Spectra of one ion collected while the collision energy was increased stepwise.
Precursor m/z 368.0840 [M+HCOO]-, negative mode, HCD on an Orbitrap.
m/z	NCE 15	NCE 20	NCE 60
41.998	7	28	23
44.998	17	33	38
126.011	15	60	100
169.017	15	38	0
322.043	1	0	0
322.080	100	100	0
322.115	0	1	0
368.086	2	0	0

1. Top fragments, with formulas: 322.080 C15H17ClN3OS-, 41.998 CNO-
2. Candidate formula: C15H18ClN3OS
3. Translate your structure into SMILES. CN(C)C(CNC(=O)Nc1ccc(Cl)cc1)c1cccs1
